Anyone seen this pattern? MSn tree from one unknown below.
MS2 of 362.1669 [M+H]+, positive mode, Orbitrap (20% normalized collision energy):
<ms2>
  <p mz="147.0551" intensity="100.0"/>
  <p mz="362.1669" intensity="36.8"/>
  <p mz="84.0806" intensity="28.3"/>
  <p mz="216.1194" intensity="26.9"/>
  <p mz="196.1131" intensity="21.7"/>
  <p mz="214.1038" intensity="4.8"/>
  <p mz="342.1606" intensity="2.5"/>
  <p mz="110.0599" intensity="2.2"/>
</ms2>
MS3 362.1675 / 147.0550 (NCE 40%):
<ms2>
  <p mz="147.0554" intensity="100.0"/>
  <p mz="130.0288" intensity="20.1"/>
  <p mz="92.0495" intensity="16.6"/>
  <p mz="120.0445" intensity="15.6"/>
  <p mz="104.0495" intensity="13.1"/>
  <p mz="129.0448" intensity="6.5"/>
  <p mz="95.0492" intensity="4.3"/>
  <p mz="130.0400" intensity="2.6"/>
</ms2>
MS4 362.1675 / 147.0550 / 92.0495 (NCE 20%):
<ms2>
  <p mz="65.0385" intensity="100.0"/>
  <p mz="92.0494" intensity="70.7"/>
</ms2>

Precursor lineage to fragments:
C19H22F2N3O2+, minus C11H15F2NO gives C8H7N2O+, minus C2HNO gives C6H6N+
1. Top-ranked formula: C19H21F2N3O2
2. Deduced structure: O=C(CC1CC(F)(F)C1)N1CCC(n2cnc3ccccc3c2=O)CC1
